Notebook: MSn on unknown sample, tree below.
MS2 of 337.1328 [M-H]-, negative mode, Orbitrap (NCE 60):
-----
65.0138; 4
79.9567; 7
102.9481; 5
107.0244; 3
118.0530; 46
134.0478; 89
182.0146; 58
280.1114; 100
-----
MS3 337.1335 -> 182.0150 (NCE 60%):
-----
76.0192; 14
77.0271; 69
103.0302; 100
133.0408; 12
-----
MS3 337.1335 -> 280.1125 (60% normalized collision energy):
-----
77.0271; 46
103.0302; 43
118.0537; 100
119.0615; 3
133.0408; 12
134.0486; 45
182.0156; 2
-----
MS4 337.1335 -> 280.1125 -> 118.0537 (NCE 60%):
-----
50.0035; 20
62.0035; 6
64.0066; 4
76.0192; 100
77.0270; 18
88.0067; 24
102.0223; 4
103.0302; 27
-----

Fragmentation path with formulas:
C15H21N4O3S- -(C8H15N2O)-> C7H6N2O2S-
1. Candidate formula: C15H22N4O3S
2. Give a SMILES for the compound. Cc1nnc(-c2c(C)[nH]c(C)c2S(=O)(=O)N2CCCC(C)C2)o1
